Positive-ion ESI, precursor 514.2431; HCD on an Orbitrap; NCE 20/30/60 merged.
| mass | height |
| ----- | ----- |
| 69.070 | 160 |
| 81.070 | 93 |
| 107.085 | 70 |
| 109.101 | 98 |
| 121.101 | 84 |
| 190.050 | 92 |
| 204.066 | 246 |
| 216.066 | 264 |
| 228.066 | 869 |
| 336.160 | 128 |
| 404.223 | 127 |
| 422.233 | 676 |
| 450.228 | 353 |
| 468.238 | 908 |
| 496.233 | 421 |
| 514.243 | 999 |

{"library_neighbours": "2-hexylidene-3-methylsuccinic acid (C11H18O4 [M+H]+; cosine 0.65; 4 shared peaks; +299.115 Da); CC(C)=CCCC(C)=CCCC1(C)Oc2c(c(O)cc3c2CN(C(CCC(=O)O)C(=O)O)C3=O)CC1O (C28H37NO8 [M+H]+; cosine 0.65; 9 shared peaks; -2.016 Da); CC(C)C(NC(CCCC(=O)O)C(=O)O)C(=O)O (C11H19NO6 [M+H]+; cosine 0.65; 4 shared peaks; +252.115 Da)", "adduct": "[M+H]+", "formula": "C28H35NO8", "neutral_losses": "H2O (water) to 496.233, CH2O2 (formic acid (or H2O + CO)) to 468.238", "class": "Carboxylic acids and derivatives / Amino acids, peptides, and analogues", "smiles": "CC(C)=CCCC1(C)Oc2cc3c(c4c2C2C(O4)C(C)(O)CCC21)CN(C(CCC(=O)O)C(=O)O)C3=O"}
